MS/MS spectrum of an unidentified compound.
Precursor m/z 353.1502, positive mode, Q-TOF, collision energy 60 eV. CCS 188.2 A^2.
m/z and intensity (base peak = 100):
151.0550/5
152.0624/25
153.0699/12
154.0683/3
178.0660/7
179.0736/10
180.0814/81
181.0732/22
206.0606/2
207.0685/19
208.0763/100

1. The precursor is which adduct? [M+H]+
2. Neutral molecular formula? C20H20N2O4
3. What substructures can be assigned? amide, benzene ring, pyridine, furan
4. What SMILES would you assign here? O=C(CC1OCCCO1)NC(c1cccnc1)c1cc2ccccc2o1
